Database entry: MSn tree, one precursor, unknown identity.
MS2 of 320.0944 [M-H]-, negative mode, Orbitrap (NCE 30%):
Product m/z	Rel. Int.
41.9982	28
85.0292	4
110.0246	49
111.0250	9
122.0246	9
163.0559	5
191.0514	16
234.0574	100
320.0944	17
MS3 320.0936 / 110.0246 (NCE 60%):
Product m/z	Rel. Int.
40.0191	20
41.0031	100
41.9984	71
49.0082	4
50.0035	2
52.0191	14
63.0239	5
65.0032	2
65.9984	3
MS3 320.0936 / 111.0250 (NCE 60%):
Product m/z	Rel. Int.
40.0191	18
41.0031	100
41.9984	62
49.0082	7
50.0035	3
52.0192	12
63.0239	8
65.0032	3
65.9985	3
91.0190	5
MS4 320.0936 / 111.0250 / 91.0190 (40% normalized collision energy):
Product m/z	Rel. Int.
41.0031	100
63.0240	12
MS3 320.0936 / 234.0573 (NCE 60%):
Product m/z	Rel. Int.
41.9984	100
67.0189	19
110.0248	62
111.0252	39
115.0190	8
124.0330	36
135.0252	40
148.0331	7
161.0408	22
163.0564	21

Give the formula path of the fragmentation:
C16H15FNO5-, minus C11H11FO3 gives C5H4NO2-
C16H15FNO5-, minus C10H11NO4 gives C6H4FO-, minus FH gives C6H3O-
C16H15FNO5-, minus C4H6O2 gives C12H9FNO3-
{"formula": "C16H16FNO5", "smiles": "CC(CC(=O)O)NC(=O)c1ccc(COc2ccc(F)cc2)o1"}
